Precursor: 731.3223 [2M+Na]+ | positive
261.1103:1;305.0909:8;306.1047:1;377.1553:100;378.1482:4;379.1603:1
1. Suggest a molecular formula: C17H21F3N4O
2. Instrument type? Bruker timsTOF Pro 2
3. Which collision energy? 40 eV
4. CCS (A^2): 253.4
